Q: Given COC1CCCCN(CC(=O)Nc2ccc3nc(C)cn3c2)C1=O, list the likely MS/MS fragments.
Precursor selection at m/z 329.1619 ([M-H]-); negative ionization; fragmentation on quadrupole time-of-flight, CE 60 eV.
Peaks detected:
productMz <- c(146.073, 172.052, 145.064, 186.068, 132.057, 119.061, 203.093, 144.056)
intensity <- c(100, 8, 5, 4, 4, 3, 2, 2)
